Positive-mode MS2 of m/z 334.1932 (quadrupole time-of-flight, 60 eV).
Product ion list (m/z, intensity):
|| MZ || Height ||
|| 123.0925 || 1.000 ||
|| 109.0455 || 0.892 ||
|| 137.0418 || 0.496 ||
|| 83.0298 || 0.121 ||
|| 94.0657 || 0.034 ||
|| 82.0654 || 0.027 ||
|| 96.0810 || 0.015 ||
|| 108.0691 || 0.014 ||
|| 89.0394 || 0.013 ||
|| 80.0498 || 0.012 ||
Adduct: [M+H]+
Formula: C18H24FN3O2
Smiles: COCCN(Cc1c(C)nn(C)c1C)C(=O)c1ccc(C)c(F)c1
